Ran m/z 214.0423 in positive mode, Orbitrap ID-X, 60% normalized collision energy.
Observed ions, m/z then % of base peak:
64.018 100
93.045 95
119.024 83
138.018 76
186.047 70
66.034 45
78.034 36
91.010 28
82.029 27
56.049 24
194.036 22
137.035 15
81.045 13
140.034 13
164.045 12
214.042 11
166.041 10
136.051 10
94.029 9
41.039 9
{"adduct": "[M+H]+", "formula": "C8H5F2N3O2", "smiles": "n12cc(C(=O)O)ccc1nnc2C(F)F"}
